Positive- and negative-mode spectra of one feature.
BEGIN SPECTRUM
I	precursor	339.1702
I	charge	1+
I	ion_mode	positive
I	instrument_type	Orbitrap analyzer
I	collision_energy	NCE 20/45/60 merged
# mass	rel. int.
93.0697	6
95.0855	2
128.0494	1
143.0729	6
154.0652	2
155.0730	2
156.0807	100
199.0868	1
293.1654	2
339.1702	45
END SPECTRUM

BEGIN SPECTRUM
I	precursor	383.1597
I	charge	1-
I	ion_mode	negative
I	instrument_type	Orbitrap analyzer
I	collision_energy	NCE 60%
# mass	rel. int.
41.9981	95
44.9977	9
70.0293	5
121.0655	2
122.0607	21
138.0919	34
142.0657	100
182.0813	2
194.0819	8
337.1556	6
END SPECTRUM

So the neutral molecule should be 338.1629 from 339.1702 as [M+H]+; 338.1615 from 383.1597 as [M+HCOO]-.
Q: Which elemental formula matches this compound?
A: C20H22N2O3
Q: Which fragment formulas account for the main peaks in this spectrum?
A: from the [M+H]+ precursor, 156.0807 C11H10N+; 143.0729 C10H9N+; 93.0697 C7H9+
Q: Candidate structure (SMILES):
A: c12ccccc1ncc(CCNC(=O)C13CCC(C(=O)O)(CC1)C3)c2
